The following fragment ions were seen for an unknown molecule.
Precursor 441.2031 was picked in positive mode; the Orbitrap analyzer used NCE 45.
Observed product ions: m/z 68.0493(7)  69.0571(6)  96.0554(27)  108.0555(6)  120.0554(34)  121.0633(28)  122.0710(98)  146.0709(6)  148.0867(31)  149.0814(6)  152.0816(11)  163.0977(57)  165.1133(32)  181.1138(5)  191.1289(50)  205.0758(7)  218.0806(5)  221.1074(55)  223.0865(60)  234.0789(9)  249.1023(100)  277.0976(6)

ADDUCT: [M+H]+
NEUTRAL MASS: 440.1961
PRECURSOR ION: C25H25N6O2+
FRAGMENTS: 249.1023 C16H13N2O+; 223.0865 C14H11N2O+; 221.1074 C15H13N2+; 163.0977 C8H11N4+; 122.0710 C6H8N3+
FORMULA: C25H24N6O2
RDBE: 17
GROUPS: amide; benzene ring; piperazine; pyrimidine
SMILES: CC(Oc1ccc(-c2cnc3ccccc3n2)cc1)C(=O)N1CCN(c2ncccn2)CC1
NAME: 1-[4-(PYRIMIDIN-2-YL)PIPERAZIN-1-YL]-2-[4-(QUINOXALIN-2-YL)PHENOXY]PROPAN-1-ONE
